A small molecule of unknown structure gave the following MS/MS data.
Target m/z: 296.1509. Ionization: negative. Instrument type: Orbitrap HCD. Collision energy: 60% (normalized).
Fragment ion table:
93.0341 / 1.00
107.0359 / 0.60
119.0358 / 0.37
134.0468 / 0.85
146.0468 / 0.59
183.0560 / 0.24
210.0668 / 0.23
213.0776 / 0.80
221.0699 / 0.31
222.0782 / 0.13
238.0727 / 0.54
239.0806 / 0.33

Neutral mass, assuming [M-H]-: 296.1509 + 1.0073 = 297.1582 Da.
Q: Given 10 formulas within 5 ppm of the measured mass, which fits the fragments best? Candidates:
C16H27NS2 -1.1 ppm, 28%
C12H24FNO6 -2.0 ppm, 35%
C16H19N5O -2.6 ppm, 100%
C8H21ClFN9 -3.6 ppm, 36%
Of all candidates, C16H19N5O explains the product ions best (-2.6 ppm, RDBE 10).
Top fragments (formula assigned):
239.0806 C12H9N5O-, loss of C4H9
238.0727 C12H8N5O-, loss of C4H10
221.0699 C12H7N5-, loss of C4H11O
146.0468 C6H4N5-, loss of C10H14O
134.0468 C5H4N5-, loss of C11H14O
119.0358 C5H3N4-, loss of C11H15NO
93.0341 C6H5O-, loss of C10H13N5
Possible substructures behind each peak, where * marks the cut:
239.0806 *n1nc(Cc2ccccc2O)c2c(N)ncnc21
238.0727 *n1nc(Cc2ccccc2O)c2c(N)ncnc21
221.0699 *c1ccccc1Cc1nn(*)c2ncnc(N)c12
146.0468 *Cc1nn(*)c2ncnc(N)c12
Compound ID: 2OH-BNPP1; molecular formula C16H19N5O; SMILES CC(C)(C)n1nc(Cc2ccccc2O)c2c(N)ncnc21
